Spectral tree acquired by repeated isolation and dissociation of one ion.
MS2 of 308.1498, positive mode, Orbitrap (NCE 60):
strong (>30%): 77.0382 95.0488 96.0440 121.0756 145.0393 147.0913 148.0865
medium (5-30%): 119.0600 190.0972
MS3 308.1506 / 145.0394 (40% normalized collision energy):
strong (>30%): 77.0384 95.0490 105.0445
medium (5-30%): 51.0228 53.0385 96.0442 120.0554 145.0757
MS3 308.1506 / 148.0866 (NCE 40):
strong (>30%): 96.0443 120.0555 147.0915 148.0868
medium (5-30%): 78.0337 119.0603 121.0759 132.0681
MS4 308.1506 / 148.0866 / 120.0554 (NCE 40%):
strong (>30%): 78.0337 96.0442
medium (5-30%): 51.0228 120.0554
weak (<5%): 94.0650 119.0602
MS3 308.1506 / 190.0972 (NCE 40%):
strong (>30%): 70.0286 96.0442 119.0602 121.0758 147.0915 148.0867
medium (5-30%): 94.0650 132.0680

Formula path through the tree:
C17H18N5O+, minus C9H13N3 gives C8H5N2O+
C17H18N5O+, minus C9H8N2O gives C8H10N3+, minus C2H4 gives C6H6N3+
C17H18N5O+, minus C7H6N2 gives C10H12N3O+
- Selected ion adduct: [M+H]+
- Empirical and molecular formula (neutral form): C17H17N5O
- SMILES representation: c1ccc(-c2noc(N3CCN(c4ccccn4)CC3)n2)cc1
- Known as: 1-(3-PHENYL-1,2,4-OXADIAZOL-5-YL)-4-(PYRIDIN-2-YL)PIPERAZINE
